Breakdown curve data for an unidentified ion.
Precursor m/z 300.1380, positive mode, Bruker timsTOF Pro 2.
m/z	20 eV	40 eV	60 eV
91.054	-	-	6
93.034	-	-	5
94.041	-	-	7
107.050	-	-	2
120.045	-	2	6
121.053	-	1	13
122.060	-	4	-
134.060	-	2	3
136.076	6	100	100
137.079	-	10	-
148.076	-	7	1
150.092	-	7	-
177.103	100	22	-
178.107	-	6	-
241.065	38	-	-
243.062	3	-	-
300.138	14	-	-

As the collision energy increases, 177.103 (C10H13N2O+) gives way to 136.076 (C8H10NO+) as the dominant ion.
ADDUCT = [M+H]+
FRAGMENTS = 241.065 C10H13N2O3S+; 177.103 C10H13N2O+; 136.076 C8H10NO+; 121.053 C7H7NO+
FORMULA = C13H21N3O3S
SMILES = CCN(C)S(=O)(=O)N1CCN(c2cccc(O)c2)CC1
